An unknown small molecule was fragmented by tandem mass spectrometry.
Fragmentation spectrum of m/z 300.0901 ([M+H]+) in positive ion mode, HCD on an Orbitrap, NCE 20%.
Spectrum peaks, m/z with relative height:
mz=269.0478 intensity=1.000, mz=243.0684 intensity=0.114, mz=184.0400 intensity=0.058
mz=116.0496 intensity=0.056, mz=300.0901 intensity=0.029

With [M+H]+ as the ion type, we get M = 300.0901 - 1.0073 = 299.0828.
Formula: C16H14ClN3O, +0.9 ppm, RDBE 11 (one of 18 candidates at 5 ppm).
Fragment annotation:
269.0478 C15H10ClN2O+, loss of methylamine (CH5N)
243.0684 C14H12ClN2+, loss of C2H3NO
184.0400 C8H9ClN2O+, loss of C8H6N
116.0496 C8H6N+, loss of C8H9ClN2O
Bond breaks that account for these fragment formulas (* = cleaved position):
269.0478 *C(=O)c1cc(Cl)ccc1NCc1ccc(C#N)cc1
243.0684 *c1cc(Cl)ccc1NCc1ccc(C#N)cc1
184.0400 *Nc1ccc(Cl)cc1C(=O)NC
116.0496 *Cc1ccc(C#N)cc1
Structure: c1(C#N)ccc(CNc2ccc(Cl)cc2C(=O)NC)cc1 (C16H14ClN3O).
